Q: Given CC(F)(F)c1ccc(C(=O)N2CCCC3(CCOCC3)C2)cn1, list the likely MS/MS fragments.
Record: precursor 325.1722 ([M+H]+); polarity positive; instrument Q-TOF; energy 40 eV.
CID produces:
Strong [> 30 %] at m/z 150.0353 [C8H5FNO+]; 152.0509 [C8H7FNO+]; 170.0415 [C8H6F2NO+]; 305.1663 [C17H22FN2O2+].
Medium [5–30 %] at m/z 122.0402 [C7H5FN+]; 142.0467 [C7H6F2N+]; 154.1229 [C9H16NO+]; 172.0573 [C8H8F2NO+]; 325.1726 [C17H23F2N2O2+].
Weak [≤ 5 %] at m/z 93.0705; 104.0496 [C7H6N+]; 132.0445 [C8H6NO+]; 138.1286 [C9H16N+].
Collision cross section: 178.2
